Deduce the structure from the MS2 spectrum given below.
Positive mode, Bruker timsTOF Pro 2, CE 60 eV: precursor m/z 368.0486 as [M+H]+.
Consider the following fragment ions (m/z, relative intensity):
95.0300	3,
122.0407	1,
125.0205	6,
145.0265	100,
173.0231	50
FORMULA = C16H9F4N3OS
NAME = 3-(difluoromethyl)-4-fluoro-N-[3-(4-fluorophenyl)-1,2,4-thiadiazol-5-yl]benzamide
SMILES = O=C(Nc1nc(-c2ccc(F)cc2)ns1)c1ccc(F)c(C(F)F)c1
